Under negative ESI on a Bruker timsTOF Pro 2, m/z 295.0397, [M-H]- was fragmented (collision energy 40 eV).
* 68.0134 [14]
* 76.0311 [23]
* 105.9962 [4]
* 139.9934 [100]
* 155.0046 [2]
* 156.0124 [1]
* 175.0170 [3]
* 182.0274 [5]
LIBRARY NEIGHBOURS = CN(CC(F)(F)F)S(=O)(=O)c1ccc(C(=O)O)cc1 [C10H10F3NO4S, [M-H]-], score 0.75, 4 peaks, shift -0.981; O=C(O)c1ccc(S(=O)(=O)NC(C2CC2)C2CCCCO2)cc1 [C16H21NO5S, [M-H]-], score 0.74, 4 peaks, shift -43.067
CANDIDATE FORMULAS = C12H12N2O5S (+1.0 ppm), C13H13FN2OS2 (+5.6 ppm), C14H13ClO5 (+6.2 ppm); 70 CHNOPSFCl formulas within 10 ppm
FORMULA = C12H12N2O5S
SMILES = CC(NS(=O)(=O)c1ccc(C(=O)O)cc1)c1ccon1
